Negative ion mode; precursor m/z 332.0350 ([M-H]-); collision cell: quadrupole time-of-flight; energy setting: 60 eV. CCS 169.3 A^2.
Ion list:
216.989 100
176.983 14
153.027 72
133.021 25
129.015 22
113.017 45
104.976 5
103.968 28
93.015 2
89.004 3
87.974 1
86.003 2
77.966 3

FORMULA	C12H13F2N3O2S2
SMILES	CC(C)(C)c1nsc(NS(=O)(=O)c2ccc(F)c(F)c2)n1
